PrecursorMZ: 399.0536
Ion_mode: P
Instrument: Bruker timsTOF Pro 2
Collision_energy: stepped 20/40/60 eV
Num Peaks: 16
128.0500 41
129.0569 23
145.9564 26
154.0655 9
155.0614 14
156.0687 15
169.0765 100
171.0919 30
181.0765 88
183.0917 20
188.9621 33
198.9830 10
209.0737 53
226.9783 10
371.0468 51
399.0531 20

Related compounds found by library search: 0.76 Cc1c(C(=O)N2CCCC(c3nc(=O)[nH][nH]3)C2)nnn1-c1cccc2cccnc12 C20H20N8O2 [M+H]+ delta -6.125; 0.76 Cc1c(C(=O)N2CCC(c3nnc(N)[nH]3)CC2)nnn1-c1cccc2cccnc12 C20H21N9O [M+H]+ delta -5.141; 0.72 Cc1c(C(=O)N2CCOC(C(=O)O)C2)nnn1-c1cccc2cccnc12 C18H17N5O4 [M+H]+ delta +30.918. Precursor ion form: [M+H]+. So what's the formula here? C18H12Cl2N6O. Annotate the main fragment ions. 188.9621 C6H3Cl2N2O+; 145.9564 C5H2Cl2N+; 128.0500 C9H6N+. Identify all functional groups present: amide; benzene ring; pyridine; aryl chloride. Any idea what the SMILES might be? Cc1c(C(=O)Nc2cc(Cl)c(Cl)cn2)nnn1-c1cccc2cccnc12.
